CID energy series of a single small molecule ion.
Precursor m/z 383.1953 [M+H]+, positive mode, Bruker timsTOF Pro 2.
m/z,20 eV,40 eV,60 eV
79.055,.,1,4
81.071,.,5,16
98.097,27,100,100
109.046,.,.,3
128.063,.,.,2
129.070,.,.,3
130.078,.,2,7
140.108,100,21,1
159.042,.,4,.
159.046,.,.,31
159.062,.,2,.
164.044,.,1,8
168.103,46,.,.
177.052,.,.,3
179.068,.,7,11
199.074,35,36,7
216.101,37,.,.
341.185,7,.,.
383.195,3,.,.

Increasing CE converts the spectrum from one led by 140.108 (C8H14NO+) to one led by 98.097 (C6H12N+).
Question: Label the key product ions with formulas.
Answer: 216.101 C11H13F3N+; 199.074 C11H10F3+; 168.103 C9H14NO2+; 140.108 C8H14NO+; 98.097 C6H12N+; 81.071 C6H9+
Question: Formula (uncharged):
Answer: C20H25F3N2O2
Question: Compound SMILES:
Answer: CC(=O)NC(CC1CCC1)C(=O)NC1CC(c2ccc(C(F)(F)F)cc2)C1
